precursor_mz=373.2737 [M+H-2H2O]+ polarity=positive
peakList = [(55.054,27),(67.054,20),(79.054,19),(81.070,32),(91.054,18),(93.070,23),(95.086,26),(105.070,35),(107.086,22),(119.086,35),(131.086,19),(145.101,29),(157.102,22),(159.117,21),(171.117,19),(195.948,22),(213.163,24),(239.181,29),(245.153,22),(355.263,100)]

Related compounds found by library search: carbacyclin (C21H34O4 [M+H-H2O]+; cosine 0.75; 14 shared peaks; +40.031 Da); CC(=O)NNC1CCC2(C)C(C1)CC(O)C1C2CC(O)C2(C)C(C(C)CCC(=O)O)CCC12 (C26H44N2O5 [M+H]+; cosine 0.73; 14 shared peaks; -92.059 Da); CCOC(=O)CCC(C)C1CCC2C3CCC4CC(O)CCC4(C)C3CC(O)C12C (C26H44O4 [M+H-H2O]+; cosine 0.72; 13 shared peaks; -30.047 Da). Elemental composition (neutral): C24H40O5. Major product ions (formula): 355.263 C24H35O2+, 119.086 C9H11+, 105.070 C8H9+. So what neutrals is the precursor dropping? H2O (water) to 355.263. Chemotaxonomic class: Lipids and lipid-like molecules > Steroids and steroid derivatives > Bile acids, alcohols and derivatives. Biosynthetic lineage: Terpenoids / Steroids. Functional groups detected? carboxylic acid, alcohol, steroid-type tetracycle. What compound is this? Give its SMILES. C1CC2C3C(O)CC4CC(O)CCC4(C)C3CC(O)C2(C)C1C(C)CCC(=O)O. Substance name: cholic acid. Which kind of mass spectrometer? Orbitrap ID-X. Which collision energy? merged NCE 20/30/60.
